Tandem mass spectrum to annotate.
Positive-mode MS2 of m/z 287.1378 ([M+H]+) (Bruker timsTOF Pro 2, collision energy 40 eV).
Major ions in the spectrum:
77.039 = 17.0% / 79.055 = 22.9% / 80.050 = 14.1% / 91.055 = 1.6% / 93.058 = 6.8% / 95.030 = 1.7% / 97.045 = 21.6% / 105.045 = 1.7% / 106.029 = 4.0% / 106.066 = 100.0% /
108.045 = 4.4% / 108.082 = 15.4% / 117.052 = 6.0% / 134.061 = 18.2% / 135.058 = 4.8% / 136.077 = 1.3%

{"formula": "C14H17F3N2O", "name": "3-cyclopropyl-N-{[1-(trifluoromethyl)cyclobutyl]methyl}-1H-pyrrole-2-carboxamide", "smiles": "c1cc(C2CC2)c(C(=O)NCC2(C(F)(F)F)CCC2)[nH]1"}
